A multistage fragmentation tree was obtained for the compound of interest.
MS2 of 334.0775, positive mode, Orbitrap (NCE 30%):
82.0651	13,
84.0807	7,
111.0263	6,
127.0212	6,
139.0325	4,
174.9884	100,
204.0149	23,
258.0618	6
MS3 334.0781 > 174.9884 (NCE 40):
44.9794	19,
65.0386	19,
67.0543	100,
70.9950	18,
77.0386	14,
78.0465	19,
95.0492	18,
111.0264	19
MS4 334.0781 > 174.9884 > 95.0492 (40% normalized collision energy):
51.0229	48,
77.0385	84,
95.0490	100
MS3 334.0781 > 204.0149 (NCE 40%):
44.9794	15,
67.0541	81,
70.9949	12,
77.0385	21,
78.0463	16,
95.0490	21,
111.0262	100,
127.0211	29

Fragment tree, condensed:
C13H20NO5S2+ -(C7H13NO3)-> C6H7O2S2+ -(OS2)-> C6H7O+
C13H20NO5S2+ -(C6H10O3)-> C7H10NO2S2+
ADDUCT	[M+H]+
FORMULA	C13H19NO5S2
SMILES	Cc1cc(S(=O)(=O)N2CCC(OCC(=O)O)CC2)c(C)s1
